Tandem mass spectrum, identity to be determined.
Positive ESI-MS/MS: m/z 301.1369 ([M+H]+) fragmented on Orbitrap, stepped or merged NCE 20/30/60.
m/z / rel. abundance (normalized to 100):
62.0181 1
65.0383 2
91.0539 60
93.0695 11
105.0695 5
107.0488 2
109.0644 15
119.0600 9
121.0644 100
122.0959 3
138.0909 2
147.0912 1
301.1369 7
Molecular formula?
C17H20N2OS
Elucidated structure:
C(=S)(NCCc1ccccc1)NCc1ccccc1OC
